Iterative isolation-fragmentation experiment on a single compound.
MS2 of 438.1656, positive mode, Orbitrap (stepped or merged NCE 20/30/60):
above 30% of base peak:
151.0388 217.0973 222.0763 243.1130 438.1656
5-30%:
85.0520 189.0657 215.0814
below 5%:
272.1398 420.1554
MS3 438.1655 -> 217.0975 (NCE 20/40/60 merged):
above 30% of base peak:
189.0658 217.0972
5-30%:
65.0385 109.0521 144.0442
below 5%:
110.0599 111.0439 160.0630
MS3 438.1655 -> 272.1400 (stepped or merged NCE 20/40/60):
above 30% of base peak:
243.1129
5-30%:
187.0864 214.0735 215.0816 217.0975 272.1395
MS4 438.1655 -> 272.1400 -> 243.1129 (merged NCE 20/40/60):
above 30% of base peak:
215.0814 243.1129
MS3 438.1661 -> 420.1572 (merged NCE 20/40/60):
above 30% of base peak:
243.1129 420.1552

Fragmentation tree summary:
C23H24N3O6+ -(C11H11NO4)-> C12H13N2O2+
C23H24N3O6+ -(C8H6O4)-> C15H18N3O2+ -(CH3N)-> C14H15N2O2+
C23H24N3O6+ -(H2O)-> C23H22N3O5+
Q: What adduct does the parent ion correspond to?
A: [M+H]+
Q: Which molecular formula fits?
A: C23H23N3O6
Q: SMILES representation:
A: CCOc1ccc(-c2ccc(=O)n(CCNC(=O)COc3ccc4c(c3)OCO4)n2)cc1
